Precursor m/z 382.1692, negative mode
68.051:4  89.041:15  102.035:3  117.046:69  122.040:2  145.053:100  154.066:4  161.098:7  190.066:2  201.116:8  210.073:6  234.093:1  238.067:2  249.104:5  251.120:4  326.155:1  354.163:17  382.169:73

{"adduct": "[M-H]-", "formula": "C20H22FN5O2", "fragments": "68.051 C4H6N-", "rdbe": "12", "smiles": "COCc1cc(F)ccc1NC(=O)C(C(C)C)n1nnc(-c2ccccc2)n1", "instrument": "Bruker timsTOF Pro 2", "collision_energy": "20/40/60 eV combined", "ccs": "193.8"}
